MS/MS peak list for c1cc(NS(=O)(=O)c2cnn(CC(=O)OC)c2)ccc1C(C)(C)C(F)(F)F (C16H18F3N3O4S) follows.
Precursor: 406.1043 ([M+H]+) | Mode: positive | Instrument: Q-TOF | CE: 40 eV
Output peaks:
346.0837,57 C14H15F3N3O2S+;203.0916,34;203.0127,34
202.0842,70 C10H11F3N+;162.0720,27;143.0609,21
140.0586,32 C6H8N2O2+;134.0969,100 C9H12N+
